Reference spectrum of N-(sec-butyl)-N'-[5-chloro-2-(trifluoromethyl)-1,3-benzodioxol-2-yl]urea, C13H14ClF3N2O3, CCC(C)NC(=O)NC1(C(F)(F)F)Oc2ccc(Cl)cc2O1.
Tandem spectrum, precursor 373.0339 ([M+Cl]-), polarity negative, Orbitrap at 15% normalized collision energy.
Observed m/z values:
strong (>30%): 337.0548 142.9892
medium (5-30%): 178.9471
